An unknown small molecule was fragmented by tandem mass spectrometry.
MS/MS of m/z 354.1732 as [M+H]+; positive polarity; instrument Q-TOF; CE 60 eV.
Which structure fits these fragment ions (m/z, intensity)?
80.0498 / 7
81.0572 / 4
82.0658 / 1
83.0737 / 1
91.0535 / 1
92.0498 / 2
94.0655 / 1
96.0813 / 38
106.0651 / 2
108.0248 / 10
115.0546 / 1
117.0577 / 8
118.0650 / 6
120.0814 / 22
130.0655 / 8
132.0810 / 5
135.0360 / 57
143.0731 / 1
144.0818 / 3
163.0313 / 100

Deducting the [M+H]+ adduct from the precursor gives 354.1732 - 1.0073 = 353.1659 Da.
Filtering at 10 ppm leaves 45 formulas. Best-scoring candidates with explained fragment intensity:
C18H27NO4S -0.4 ppm, 100%
C16H21F2N5O2 -1.2 ppm, 100%
C19H20FN5O +2.1 ppm, 100%
C19H20FN5O and C18H27NO4S explain the fragments about equally well. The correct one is C19H20FN5O (+2.1 ppm, RDBE 12).
What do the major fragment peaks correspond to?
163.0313 C8H4FN2O+, loss of C11H17N3
135.0360 C7H4FN2+, loss of C12H17N3O
130.0655 C9H8N+, loss of C10H13FN4O
96.0813 C6H10N+, loss of C13H11FN4O
80.0498 C5H6N+, loss of C14H15FN4O
Annotation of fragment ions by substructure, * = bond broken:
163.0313 *C(=O)c1cc(F)cc2[nH]cnc12
135.0360 *c1cc(F)cc2[nH]cnc12
96.0813 *CC1CCN(C)C1*
80.0498 *c1cccnc1
The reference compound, [nH]1cnc2c(C(=O)NCC3CCN(C)C3c3cccnc3)cc(F)cc12, has the formula C19H20FN5O.
